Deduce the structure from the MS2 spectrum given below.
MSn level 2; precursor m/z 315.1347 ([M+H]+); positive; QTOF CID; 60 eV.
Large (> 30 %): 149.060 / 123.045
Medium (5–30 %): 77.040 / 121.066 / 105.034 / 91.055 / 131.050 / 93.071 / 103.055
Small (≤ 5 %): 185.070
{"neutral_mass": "314.1267", "precursor_ion": "C17H19N2O4+", "fragments": "149.060 C9H9O2+, 123.045 C7H7O2+, 121.066 C8H9O+, 105.034 C7H5O+, 77.040 C6H5+", "diagnostic_ions": "91.055 = benzyl/tropylium; 77.040 = phenyl", "formula": "C17H18N2O4", "rdbe": "10", "groups": "ester; aniline nitrogen; benzene ring; pyridine", "smiles": "CCOC(=O)c1ccc(NCc2ccc3c(c2)OCCO3)cn1"}
